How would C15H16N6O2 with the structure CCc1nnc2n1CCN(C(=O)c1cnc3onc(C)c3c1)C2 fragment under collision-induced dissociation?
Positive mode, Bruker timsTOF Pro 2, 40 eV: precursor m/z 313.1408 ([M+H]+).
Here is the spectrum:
92.0138 26
105.0455 42 C6H5N2+
106.0295 42
120.0085 42
133.0403 431 C7H5N2O+
134.0243 91
161.0352 999 C8H5N2O2+
313.1418 31 C15H17N6O2+
